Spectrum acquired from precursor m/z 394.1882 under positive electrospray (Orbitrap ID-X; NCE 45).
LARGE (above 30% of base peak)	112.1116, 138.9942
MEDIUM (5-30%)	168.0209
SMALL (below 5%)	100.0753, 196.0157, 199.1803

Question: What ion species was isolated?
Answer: [M+H]+
Question: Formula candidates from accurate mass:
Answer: C20H28ClN3O3 (-2.5 ppm), C13H27N7O5S (+3.8 ppm), C11H29F2N7O2S2 (+4.3 ppm); 44 CHNOPSFCl formulas within 5 ppm
Question: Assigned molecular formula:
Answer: C20H28ClN3O3
Question: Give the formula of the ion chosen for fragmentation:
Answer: C20H29ClN3O3+
Question: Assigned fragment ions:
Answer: 168.0209 C8H7ClNO+, 138.9942 C7H4ClO+, 112.1116 C7H14N+
Question: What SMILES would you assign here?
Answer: O=C(NCC(=O)N1CCC(CCN2CCOCC2)CC1)c1cccc(Cl)c1
